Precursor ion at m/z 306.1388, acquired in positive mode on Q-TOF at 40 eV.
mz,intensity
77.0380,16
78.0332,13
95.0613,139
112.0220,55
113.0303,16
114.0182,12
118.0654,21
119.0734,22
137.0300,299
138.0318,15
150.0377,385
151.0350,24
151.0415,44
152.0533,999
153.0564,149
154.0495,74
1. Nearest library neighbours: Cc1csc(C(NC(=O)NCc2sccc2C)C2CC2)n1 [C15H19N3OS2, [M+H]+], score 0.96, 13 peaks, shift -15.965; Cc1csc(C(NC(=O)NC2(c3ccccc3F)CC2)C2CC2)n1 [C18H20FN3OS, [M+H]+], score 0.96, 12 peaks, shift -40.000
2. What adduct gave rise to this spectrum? [M+H]+
3. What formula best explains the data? C14H19N5OS
4. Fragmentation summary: 152.0533 C8H10NS+; 150.0377 C8H8NS+; 137.0300 C7H7NS+
5. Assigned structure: Cc1n[nH]cc1CNC(=O)NC(c1nc(C)cs1)C1CC1
6. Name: 3-[cyclopropyl(4-methyl-1,3-thiazol-2-yl)methyl]-1-[(3-methyl-1H-pyrazol-4-yl)methyl]urea
